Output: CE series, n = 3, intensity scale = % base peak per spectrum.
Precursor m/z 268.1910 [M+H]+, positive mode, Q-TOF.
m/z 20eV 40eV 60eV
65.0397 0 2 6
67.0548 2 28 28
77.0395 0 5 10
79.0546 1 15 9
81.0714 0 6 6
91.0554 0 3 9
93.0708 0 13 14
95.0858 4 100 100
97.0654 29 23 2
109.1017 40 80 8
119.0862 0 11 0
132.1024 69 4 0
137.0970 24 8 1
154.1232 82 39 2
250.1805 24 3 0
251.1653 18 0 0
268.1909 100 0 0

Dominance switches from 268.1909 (C15H26NO3+) to 95.0858 (C7H11+) across the collision energy range.
- Assigned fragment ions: 251.1653 C15H23O3+; 250.1805 C15H24NO2+; 154.1232 C9H16NO+; 137.0970 C9H13O+; 132.1024 C6H14NO2+; 119.0862 C9H11+; 109.1017 C8H13+; 97.0654 C6H9O+
- Formula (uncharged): C15H25NO3
- Structure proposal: O=C(CC1CC2CCC1C2)NC1(CO)CCOCC1
- What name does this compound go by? 2-{bicyclo[2.2.1]heptan-2-yl}-N-[4-(hydroxymethyl)oxan-4-yl]acetamide
